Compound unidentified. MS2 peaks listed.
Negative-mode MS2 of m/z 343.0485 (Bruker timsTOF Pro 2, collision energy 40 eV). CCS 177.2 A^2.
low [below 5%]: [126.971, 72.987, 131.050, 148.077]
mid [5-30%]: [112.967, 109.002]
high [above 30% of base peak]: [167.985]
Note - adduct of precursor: [M-H]-
Proposed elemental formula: C13H11F3N4O2S
Proposed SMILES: FC(F)(F)c1nnc(NC(=O)NC2CCc3c(O)cccc32)s1
